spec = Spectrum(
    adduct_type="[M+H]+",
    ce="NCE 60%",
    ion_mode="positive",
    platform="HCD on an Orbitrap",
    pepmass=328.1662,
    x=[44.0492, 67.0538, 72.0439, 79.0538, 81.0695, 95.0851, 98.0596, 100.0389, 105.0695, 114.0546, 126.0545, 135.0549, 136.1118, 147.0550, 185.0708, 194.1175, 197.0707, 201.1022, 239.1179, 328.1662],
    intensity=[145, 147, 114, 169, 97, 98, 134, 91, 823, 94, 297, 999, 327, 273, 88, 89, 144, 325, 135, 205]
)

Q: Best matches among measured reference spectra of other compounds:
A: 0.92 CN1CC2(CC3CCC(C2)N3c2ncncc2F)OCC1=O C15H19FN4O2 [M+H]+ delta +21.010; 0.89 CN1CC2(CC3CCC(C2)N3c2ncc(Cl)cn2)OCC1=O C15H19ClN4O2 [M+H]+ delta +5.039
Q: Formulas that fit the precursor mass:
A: C11H21N9OS (-0.2 ppm), C15H22FN3O4 (-1.6 ppm), C18H21N3O3 (+1.9 ppm); 16 CHNOPSFCl formulas within 5 ppm
Q: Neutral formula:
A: C18H21N3O3
Q: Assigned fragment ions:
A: 201.1022 C12H13N2O+, 136.1118 C9H14N+, 135.0549 C7H7N2O+, 126.0545 C6H8NO2+, 105.0695 C8H9+
Q: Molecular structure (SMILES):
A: CN1CC2(CC3CCC(C2)N3c2nc3ccccc3o2)OCC1=O
